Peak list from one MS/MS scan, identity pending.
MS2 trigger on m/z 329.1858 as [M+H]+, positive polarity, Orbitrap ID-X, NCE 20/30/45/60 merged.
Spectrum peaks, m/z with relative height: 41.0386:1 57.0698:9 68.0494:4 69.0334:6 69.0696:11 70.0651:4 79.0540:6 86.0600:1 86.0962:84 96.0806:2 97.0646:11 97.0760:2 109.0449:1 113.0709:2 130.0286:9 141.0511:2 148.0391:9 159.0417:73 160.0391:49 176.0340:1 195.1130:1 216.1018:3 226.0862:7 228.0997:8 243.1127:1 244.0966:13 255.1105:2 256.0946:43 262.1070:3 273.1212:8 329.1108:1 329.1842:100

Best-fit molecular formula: C19H24N2O3. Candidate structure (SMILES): O=C(CCCCCN1C(=O)c2ccccc2C1=O)NC1CCCC1.
